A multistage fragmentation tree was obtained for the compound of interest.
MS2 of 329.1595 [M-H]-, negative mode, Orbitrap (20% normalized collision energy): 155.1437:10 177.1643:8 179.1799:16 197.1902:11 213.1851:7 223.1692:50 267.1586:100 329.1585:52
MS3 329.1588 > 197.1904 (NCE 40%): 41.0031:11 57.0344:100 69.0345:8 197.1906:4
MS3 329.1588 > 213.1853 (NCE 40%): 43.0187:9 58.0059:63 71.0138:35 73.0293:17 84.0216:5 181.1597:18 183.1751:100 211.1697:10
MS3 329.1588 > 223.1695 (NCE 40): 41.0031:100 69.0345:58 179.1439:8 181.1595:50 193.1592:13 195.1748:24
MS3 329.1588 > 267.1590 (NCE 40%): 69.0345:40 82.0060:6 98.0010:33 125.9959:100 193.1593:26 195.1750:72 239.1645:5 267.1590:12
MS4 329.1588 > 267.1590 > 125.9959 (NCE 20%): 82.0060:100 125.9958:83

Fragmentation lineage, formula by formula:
C16H25O7- -(C3O6)-> C13H25O-
C16H25O7- -(C3O5)-> C13H25O2-
C16H25O7- -(C2H2O5)-> C14H23O2-
C16H25O7- -(CH2O3)-> C15H23O4- -(C10H21)-> C5H2O4-
formula	C16H26O7
smiles	CCCCCCCCCCC1C(=O)OC(C(=O)O)C1(O)C(=O)O
